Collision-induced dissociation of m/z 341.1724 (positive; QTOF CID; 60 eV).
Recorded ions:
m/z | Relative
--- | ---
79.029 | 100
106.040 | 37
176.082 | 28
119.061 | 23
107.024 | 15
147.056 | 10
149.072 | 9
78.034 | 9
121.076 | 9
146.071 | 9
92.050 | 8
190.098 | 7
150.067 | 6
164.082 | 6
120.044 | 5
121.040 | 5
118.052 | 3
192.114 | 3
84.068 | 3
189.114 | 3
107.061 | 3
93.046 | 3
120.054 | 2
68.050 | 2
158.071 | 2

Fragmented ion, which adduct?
[M+H]+
Exact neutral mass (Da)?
340.1648
Fragment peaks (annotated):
176.082 C9H10N3O+; 106.040 C5H4N3+; 79.029 C4H3N2+
The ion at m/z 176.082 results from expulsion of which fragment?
C8H11N3O
What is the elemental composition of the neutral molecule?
C17H20N6O2
Functional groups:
amide; aniline nitrogen; pyridine; piperazine
Suggested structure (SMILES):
CCNC(=O)c1ccc(N2CCN(C(=O)c3cnccn3)CC2)nc1
